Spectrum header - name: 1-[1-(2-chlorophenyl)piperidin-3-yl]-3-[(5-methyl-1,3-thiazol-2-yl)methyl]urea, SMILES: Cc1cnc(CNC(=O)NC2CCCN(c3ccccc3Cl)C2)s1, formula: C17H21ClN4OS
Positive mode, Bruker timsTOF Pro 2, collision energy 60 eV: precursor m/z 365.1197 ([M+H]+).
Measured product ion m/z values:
{"mz": 85.0114, "i": 11},{"mz": 111.0001, "i": 9} C6H4Cl+,{"mz": 112.0221, "i": 100} C5H6NS+,{"mz": 138.0111, "i": 37} C7H5ClN+,{"mz": 140.0267, "i": 10} C7H7ClN+,{"mz": 152.0267, "i": 8} C8H7ClN+,{"mz": 166.0422, "i": 19} C9H9ClN+,{"mz": 194.0735, "i": 28} C11H13ClN+
